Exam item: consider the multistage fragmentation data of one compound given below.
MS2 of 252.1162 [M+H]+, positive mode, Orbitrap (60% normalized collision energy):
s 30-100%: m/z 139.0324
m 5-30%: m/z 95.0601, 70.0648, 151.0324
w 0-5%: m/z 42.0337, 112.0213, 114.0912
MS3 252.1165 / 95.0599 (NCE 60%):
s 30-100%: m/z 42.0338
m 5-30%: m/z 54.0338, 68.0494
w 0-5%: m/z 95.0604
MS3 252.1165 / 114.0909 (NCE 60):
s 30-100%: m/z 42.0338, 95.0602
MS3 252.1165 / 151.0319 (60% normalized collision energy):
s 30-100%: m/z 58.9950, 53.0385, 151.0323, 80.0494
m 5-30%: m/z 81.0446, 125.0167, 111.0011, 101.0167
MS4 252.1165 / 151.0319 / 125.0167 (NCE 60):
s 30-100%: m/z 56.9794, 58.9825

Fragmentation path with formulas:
C12H18N3OS+, minus C6H6N2S gives C6H12NO+
C12H18N3OS+, minus C5H11NO gives C7H7N2S+, minus C2H2 gives C5H5N2S+
formula	C12H17N3OS
smiles	Cc1nc2sccn2c1CNC1CCOCC1
